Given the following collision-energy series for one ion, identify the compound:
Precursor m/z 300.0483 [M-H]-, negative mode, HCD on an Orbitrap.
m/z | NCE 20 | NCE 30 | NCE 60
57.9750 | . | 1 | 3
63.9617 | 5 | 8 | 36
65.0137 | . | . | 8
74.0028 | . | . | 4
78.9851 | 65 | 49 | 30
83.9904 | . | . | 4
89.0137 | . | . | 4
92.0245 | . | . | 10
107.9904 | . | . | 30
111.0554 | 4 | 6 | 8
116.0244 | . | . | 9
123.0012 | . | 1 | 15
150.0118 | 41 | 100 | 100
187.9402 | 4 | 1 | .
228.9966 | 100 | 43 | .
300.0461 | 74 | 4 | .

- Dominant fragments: 107.9904 C5H2NS-, 63.9617 O2S-
- Deduce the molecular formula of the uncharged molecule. C11H15N3O3S2
- Structure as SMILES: Cc1sc(-c2nnc(C(C)C)o2)cc1NS(C)(=O)=O
- What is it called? N-{2-METHYL-5-[5-(PROPAN-2-YL)-1,3,4-OXADIAZOL-2-YL]THIOPHEN-3-YL}METHANESULFONAMIDE
